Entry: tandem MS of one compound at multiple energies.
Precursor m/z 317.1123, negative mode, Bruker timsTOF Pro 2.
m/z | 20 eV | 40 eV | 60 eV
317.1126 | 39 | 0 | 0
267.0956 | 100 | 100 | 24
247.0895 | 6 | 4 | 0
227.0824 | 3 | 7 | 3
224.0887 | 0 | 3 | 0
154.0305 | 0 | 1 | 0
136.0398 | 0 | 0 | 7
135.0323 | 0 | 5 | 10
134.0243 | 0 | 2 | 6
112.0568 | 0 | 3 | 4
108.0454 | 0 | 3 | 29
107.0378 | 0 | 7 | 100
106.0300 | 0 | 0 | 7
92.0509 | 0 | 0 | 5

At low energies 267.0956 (C13H13F2N2O2-) dominates the spectrum; 107.0378 (C6H5NO-) does so at high energies.
What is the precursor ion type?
[M-H]-
Key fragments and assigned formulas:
267.0956 C13H13F2N2O2-, 108.0454 C6H6NO-, 107.0378 C6H5NO-
Molecular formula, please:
C14H17F3N2O3
Structure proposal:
Cc1cc(=O)[nH]cc1C(=O)N1CCC(CO)(C(F)(F)F)CC1
